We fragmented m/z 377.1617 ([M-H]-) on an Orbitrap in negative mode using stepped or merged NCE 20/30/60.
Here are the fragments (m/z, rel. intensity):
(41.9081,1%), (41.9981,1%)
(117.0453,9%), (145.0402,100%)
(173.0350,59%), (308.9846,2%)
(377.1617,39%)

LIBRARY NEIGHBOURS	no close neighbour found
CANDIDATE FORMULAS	C13H23F5N4O3 (-0.1 ppm), C11H20F2N10O3 (+0.5 ppm), C21H22N4O3 (-0.6 ppm), C16H25F3N4OS (-3.0 ppm), C17H31Cl2F3O (-3.8 ppm); 43 CHNOPSFCl formulas within 5 ppm
FORMULA	C21H22N4O3
RDBE	13
SMILES	c12ccccc1[nH]c(=O)n2CC(=O)N1CCCN(C(=O)c2ccccc2)CC1
